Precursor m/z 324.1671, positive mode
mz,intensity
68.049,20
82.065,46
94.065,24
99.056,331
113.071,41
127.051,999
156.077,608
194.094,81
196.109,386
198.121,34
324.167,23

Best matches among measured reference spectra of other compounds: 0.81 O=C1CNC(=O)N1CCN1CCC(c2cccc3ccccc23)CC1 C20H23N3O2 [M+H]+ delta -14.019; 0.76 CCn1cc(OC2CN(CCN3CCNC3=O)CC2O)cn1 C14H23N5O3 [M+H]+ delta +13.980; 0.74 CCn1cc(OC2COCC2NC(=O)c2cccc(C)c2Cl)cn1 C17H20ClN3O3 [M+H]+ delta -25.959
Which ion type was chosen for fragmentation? [M+H]+
MONOISOTOPIC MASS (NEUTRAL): 323.1594
Which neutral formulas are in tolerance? C14H21N5O4 (+1.5 ppm), C11H22FN5O5 (-2.1 ppm), C12H23F2N5OS (+2.1 ppm), C16H28Cl2FN (+4.8 ppm), C12H20F3N5O2 (+9.0 ppm); 26 CHNOPSFCl formulas within 10 ppm
Which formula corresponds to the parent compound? C14H21N5O4
Putative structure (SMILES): n1cc(OC2CN(CCN3C(=O)CNC3=O)CC2O)cn1CC
Instrument: Bruker timsTOF Pro 2
CE: 40 eV
Collision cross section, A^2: 180.8
